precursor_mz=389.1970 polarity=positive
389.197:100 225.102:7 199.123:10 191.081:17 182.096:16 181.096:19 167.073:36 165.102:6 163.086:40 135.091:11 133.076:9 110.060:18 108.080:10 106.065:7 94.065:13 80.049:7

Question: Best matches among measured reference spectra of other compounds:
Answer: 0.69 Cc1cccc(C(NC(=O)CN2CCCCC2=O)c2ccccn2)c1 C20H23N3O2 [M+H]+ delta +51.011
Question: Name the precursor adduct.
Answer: [M+H]+
Question: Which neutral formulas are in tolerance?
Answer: C23H24N4O2 (-0.5 ppm), C22H28O6 (+2.9 ppm), C20H30F2O3S (+3.5 ppm), C19H33Cl2F3 (-3.7 ppm); 43 CHNOPSFCl formulas within 5 ppm
Question: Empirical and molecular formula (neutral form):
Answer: C23H24N4O2
Question: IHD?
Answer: 14
Question: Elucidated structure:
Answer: Cc1ccc(Cc2ccccn2)cc1NC(=O)c1cncc(N2CCOCC2)c1
Question: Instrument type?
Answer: Orbitrap ID-X
Question: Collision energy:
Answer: NCE 20/60 merged
